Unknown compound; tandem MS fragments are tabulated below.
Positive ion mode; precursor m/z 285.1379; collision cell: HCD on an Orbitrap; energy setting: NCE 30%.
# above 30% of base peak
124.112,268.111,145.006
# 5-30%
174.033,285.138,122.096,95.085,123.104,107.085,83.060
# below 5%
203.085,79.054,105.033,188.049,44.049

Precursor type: [M+H]+. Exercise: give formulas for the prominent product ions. 268.111 C12H18N3O2S+; 174.033 C5H8N3O2S+; 145.006 C4H5N2O2S+; 124.112 C8H14N+; 123.104 C8H13N+; 122.096 C8H12N+; 107.085 C8H11+; 95.085 C7H11+. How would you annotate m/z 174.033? C5H8N3O2S+. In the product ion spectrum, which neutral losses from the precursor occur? H3N (ammonia) to 268.111. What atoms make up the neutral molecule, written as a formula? C12H20N4O2S. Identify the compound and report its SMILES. Cc1[nH]ncc1S(=O)(=O)N1CC2CCCC(N)C2C1.
